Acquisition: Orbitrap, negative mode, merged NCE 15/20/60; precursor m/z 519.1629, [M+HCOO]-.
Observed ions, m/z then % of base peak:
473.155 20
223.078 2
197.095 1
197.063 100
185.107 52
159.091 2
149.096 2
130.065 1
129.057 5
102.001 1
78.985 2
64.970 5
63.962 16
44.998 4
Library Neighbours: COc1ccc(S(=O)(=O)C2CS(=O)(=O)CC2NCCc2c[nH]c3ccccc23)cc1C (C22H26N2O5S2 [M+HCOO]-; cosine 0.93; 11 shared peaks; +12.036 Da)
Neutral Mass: 474.1647
Candidate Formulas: C24H30N2O4S2 (0.0 ppm), C17H24F6N6OS (+2.2 ppm), C21H28F6O3S (-3.5 ppm), C23H35ClO4S2 (-3.9 ppm); 159 CHNOPSFCl formulas within 5 ppm
Formula: C24H30N2O4S2
Groups: sulfone, secondary amine, benzene ring, indole
Smiles: CC(C)(C)c1ccc(S(=O)(=O)C2CS(=O)(=O)CC2NCCc2c[nH]c3ccccc23)cc1
